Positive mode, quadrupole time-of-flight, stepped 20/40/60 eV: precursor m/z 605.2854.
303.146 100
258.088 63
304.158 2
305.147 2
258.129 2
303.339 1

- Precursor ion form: [2M+H]+
- State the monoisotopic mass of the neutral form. 302.1379
- Empirical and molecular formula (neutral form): C15H18N4O3
- MS2 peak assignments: 303.146 C15H19N4O3+; 258.088 C13H12N3O3+
- What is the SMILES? c1cc(-c2noc(C3CCOC(=O)N3)n2)ccc1CN(C)C
